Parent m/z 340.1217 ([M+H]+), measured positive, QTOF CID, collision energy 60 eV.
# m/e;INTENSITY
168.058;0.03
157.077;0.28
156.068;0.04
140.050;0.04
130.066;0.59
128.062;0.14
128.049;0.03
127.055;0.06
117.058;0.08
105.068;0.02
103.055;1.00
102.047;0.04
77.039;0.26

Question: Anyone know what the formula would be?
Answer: C19H18ClN3O
Question: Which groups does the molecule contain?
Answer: amide; benzene ring; pyrazole; aryl chloride
Question: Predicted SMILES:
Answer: Cc1cc(C)c(NC(=O)Cn2cc(-c3ccccc3)cn2)c(Cl)c1
